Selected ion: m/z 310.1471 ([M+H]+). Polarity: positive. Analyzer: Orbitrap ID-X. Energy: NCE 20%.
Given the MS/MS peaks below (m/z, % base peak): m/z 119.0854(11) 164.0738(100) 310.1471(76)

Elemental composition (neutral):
C16H23NO3S
Assign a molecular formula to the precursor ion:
C16H24NO3S+
Fragment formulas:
164.0738 C6H14NO2S+, 119.0854 C9H11+
Number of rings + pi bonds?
6
Which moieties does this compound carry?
amide, sulfone, benzene ring, pyrrolidine
What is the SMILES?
CCc1cccc(CC(=O)N2CCC(CS(C)(=O)=O)C2)c1
What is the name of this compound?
2-(3-ethylphenyl)-1-[3-(methanesulfonylmethyl)pyrrolidin-1-yl]ethan-1-one
